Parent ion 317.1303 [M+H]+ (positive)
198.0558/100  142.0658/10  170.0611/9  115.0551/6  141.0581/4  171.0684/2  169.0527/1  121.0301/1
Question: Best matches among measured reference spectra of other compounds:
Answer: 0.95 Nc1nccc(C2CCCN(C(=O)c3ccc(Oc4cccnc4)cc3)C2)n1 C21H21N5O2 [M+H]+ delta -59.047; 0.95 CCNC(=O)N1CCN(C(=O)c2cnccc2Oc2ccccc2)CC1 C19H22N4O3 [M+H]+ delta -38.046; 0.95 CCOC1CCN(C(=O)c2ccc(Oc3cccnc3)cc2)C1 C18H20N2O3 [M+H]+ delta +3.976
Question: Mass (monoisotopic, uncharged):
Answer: 316.1223
Question: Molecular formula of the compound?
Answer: C17H17FN2O3
Question: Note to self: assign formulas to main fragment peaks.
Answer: 115.0551 C6H8FO+
Question: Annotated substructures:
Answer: amide, alcohol, benzene ring, pyridine, pyrrolidine
Question: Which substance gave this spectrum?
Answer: [(2S,4S)-4-fluoro-1-[4-(pyridin-3-yloxy)benzoyl]pyrrolidin-2-yl]methanol
Question: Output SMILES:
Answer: O=C(c1ccc(Oc2cccnc2)cc1)N1CC(F)CC1CO
Question: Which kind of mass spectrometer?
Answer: Bruker timsTOF Pro 2
Question: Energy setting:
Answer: 40 eV
Question: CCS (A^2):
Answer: 179.5
